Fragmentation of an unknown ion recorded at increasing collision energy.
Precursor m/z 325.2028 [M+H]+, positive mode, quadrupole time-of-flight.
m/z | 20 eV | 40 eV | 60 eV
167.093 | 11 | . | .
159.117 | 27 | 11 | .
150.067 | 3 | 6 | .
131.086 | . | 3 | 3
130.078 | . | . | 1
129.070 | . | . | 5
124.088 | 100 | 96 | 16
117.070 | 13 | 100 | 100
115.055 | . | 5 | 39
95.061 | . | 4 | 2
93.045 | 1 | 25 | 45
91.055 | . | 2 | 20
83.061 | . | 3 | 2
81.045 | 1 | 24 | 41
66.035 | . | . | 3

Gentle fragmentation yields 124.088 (C6H10N3+) as the main ion, while stronger fragmentation makes 117.070 (C9H9+) the main ion.
Which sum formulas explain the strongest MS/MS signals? 167.093 C7H11N4O+, 159.117 C12H15+, 124.088 C6H10N3+, 117.070 C9H9+, 115.055 C9H7+, 93.045 C5H5N2+, 91.055 C7H7+, 81.045 C4H5N2+. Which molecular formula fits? C19H24N4O. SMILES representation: CC1CCCc2ccccc2C1NC(=O)N(C)Cc1cnccn1. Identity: 1-methyl-3-{6-methyl-6,7,8,9-tetrahydro-5H-benzo[7]annulen-5-yl}-1-[(pyrazin-2-yl)methyl]urea.
